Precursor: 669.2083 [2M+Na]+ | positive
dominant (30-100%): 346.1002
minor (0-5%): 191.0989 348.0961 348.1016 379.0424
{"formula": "C15H18FN3O2S", "groups": "amide, thioether, pyridine, aryl fluoride", "smiles": "O=C(Nc1ccc(F)cn1)C1CSCN1C(=O)C1CCCC1", "instrument": "Bruker timsTOF Pro 2", "collision_energy": "60 eV", "ccs": "250.2"}
